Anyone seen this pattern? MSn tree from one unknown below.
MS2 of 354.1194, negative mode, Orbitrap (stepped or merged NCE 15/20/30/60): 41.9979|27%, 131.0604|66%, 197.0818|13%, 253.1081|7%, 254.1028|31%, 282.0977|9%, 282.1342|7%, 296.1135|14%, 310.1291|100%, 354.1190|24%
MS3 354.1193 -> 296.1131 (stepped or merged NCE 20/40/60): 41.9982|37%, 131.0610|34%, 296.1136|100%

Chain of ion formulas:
C17H16N5O4- -(C2H2O2)-> C15H14N5O2-
{"adduct": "[M-H]-", "formula": "C17H17N5O4", "class": "Organic nitrogen compounds > Organonitrogen compounds > Amines", "smiles": "Cc1ccccc1N1CCn2c1nc1c2c(=O)n(CC(=O)O)c(=O)n1C"}
